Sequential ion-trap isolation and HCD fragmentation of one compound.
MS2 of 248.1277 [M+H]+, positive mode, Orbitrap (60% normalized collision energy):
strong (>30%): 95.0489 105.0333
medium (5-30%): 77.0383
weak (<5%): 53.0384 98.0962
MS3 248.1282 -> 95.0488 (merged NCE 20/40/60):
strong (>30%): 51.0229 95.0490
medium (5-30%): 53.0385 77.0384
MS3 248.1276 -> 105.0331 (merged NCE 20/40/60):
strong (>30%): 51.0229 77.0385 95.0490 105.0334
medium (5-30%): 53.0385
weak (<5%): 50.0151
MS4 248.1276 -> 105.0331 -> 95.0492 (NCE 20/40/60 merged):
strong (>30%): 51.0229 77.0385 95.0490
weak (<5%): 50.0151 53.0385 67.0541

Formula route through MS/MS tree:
C14H18NO3+ -(C8H11NO2)-> C6H7O+
C14H18NO3+ -(C7H13NO2)-> C7H5O+
Based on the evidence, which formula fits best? C14H17NO3. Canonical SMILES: CC1(C(=O)O)CCCN(C(=O)c2ccccc2)C1. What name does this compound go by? 1-benzoyl-3-methylpiperidine-3-carboxylic acid.
